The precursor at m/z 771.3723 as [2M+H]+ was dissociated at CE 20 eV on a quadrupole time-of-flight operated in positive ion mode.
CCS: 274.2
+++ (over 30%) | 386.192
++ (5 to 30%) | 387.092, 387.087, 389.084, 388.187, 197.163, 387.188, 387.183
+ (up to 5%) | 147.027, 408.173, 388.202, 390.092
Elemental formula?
C21H27N3O2S
Fragment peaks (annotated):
197.163 C11H21N2O+, 147.027 C9H7S+
Note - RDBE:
10
Can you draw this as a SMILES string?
CC(=O)N1CCN(C(=O)NCc2csc3ccccc23)CC12CCCCC2
